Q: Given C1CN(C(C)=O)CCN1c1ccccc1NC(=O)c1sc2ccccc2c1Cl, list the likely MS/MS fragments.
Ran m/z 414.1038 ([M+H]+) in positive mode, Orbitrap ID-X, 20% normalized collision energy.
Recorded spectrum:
[
86.0594/3.3 "C4H8NO+"
194.9664/25.3 "C9H4ClOS+"
372.0911/4.4
414.1035/100.0 "C21H21ClN3O2S+"
]
